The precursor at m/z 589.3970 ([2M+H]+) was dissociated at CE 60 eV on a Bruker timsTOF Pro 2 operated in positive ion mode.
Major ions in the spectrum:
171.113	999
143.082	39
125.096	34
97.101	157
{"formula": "C16H26N2O3", "smiles": "O=C1OCCC1N1CCN(C(=O)CC2CCCCC2)CC1"}
